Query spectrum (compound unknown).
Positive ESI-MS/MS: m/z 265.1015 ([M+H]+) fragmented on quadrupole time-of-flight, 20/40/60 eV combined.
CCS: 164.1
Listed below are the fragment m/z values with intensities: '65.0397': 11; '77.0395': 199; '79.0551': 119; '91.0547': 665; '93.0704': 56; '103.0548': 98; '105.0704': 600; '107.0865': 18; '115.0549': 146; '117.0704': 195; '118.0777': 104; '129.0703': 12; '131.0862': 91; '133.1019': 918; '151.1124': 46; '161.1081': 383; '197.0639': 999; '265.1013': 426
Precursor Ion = C13H17N2O2S+
Diagnostic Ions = 77.0395 = phenyl
Formula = C13H16N2O2S
Smiles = CC(C)(C)c1ccc(S(=O)(=O)n2ccnc2)cc1
